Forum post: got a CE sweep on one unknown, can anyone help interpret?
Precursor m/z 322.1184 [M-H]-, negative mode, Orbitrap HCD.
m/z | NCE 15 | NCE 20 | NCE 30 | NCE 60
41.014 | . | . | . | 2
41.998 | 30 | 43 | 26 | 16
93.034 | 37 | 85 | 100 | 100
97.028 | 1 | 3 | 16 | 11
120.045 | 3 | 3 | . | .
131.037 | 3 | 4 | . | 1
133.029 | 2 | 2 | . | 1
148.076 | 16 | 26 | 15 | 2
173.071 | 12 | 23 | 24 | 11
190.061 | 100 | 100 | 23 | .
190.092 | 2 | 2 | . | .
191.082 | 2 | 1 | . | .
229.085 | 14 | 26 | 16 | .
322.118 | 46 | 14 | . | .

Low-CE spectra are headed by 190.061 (C9H8N3O2-); high-CE spectra are headed by 93.034 (C6H5O-).
{"fragments": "229.085 C12H11N3O2-; 190.061 C9H8N3O2-; 148.076 C9H10NO-; 97.028 C3H3N3O-; 93.034 C6H5O-; 41.998 CNO-", "formula": "C18H17N3O3", "smiles": "O=C(CCc1ccccc1)Nc1nnc(COc2ccccc2)o1"}
